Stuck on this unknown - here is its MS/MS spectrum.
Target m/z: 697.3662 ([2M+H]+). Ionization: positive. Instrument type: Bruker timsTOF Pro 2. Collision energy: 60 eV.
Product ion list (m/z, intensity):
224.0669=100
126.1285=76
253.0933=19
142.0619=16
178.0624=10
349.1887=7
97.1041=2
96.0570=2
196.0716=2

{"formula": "C17H24N4O4", "smiles": "OC(=O)Cn1ccc(NC(=O)C2CC(=O)N(C3CCC(C)CC3)C2)n1"}
